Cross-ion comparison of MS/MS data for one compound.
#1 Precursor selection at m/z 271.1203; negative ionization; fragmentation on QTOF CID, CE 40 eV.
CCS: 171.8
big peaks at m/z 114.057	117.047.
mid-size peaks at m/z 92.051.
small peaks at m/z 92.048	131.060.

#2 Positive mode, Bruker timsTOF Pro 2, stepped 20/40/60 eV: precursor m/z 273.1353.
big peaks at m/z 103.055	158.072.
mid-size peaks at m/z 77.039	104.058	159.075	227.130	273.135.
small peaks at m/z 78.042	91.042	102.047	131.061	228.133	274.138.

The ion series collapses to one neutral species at 272.1276 from 271.1203 as [M-H]-; 272.1280 from 273.1353 as [M+H]+.
1. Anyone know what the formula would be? C14H16N4O2
2. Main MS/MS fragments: from the [M+H]+ precursor, 227.130 C13H15N4+, 158.072 C9H8N3+, 91.042 C6H5N+, 77.039 C6H5+
3. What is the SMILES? c1ccc(-n2ncc(CN3CCCC3C(=O)O)n2)cc1
